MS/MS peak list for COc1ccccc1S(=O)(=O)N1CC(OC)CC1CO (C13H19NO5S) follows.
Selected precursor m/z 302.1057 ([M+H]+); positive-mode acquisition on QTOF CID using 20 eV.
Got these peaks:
77.039:7 79.055:7 80.050:8 82.066:50 99.068:5 100.076:10 109.065:7 113.084:14 114.056:7 114.092:26 123.045:8 128.071:20 155.017:23 162.022:8 171.011:100 194.049:13 252.069:15 270.080:39 284.096:26 302.106:39
CCS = 159.1
